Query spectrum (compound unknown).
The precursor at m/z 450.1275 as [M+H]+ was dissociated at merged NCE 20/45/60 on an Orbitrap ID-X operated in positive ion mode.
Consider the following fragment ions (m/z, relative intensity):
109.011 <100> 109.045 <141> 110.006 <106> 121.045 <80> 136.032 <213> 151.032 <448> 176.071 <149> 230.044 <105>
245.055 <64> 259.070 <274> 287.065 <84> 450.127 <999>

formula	C24H20FN3O3S
class	Organoheterocyclic compounds > Isoquinolines and derivatives > Isoquinolones and derivatives
smiles	O=C1NCCc2c(OCC(=O)N3N=C(c4cccs4)CC3c3ccc(F)cc3)cccc21
